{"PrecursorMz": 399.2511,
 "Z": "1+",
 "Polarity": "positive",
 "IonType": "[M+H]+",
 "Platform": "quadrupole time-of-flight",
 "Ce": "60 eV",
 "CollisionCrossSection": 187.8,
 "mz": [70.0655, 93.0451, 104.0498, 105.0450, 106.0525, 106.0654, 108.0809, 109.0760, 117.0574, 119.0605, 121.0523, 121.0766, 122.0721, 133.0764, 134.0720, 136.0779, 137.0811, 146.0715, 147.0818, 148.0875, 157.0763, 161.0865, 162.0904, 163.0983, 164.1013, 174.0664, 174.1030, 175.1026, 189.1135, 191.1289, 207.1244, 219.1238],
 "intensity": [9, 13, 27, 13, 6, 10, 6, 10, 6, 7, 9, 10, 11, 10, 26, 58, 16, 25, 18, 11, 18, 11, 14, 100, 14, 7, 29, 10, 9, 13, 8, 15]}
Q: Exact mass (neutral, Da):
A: 398.2430
Q: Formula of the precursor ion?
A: C21H31N6O2+
Q: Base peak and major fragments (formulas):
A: 174.1030 C10H12N3+, 163.0983 C8H11N4+, 136.0779 C8H10NO+, 134.0720 C7H8N3+, 104.0498 C7H6N+
Q: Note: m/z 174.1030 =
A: C10H12N3+
Q: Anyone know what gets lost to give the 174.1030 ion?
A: C11H19N3O2
Q: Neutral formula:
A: C21H30N6O2
Q: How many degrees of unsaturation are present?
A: 10
Q: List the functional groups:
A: amide, methoxy, secondary amine, aniline nitrogen, pyridine, pyrrolidine, pyrimidine
Q: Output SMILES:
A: COc1cc(C(C)NC2CCN(c3nc(C(=O)N(C)C)nc(C)c3C)C2)ccn1
